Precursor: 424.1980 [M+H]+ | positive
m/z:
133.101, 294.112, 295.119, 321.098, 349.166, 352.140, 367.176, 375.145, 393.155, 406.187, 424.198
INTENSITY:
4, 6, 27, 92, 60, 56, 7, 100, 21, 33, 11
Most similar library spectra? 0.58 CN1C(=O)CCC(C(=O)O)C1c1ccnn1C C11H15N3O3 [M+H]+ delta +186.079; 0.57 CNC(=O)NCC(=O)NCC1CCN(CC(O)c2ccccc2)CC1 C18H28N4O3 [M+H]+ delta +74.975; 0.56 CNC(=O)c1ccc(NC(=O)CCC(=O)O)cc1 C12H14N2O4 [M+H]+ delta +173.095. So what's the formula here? C22H25N5O4. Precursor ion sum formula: C22H26N5O4+. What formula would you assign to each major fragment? 406.187 C22H24N5O3+, 375.145 C21H19N4O3+, 352.140 C18H18N5O3+, 349.166 C20H21N4O2+, 321.098 C17H13N4O3+. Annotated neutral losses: H2O (water) to 406.187. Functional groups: alcohol; urea; pyridine. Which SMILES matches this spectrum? O=C(NC)Nc1cc(Oc2cncc(C)c2)c(-c2ccc(OCC(C)(C)O)nc2)cn1. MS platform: Orbitrap ID-X. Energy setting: NCE 30.
